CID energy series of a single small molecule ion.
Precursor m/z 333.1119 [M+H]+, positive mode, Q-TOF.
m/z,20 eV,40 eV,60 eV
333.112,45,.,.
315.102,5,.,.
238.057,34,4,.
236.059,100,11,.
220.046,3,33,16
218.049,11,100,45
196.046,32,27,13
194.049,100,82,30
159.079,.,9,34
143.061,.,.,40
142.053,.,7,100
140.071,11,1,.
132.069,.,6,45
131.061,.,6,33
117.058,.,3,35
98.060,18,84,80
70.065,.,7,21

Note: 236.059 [C11H11ClN3O+] is the top peak at low CE, replaced by 142.053 [C9H6N2+] once the energy is high.
FRAGMENTS	236.059 C11H11ClN3O+, 218.049 C11H9ClN3+, 194.049 C9H9ClN3+, 143.061 C9H7N2+, 142.053 C9H6N2+, 140.071 C7H10NO2+, 98.060 C5H8NO+, 70.065 C4H8N+
FORMULA	C16H17ClN4O2
SMILES	O=C(CC1CCCC(=O)N1)Nc1ccn(-c2ccccc2Cl)n1
